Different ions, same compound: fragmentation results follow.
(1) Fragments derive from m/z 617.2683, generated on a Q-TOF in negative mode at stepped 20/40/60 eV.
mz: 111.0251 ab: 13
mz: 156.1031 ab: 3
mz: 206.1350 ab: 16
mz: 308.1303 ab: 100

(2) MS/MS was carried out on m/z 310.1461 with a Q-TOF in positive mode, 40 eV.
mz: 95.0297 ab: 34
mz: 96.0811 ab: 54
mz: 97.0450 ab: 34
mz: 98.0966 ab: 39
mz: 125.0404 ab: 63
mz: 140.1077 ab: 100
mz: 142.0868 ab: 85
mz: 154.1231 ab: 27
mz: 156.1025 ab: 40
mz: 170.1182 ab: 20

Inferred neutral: 309.1378 from 617.2683 as [2M-H]-; 309.1388 from 310.1461 as [M+H]+
What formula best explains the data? C16H20FNO4
Assigned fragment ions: from the [2M-H]- precursor, 308.1303 C16H19FNO4-, 206.1350 C13H17FN-, 156.1031 C8H14NO2-, 111.0251 C6H4FO-
Proposed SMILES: O=C(O)CC1CCCN(C(=O)COc2cccc(F)c2)CC1
Library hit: 2-{1-[2-(3-fluorophenoxy)acetyl]azepan-4-yl}acetic acid
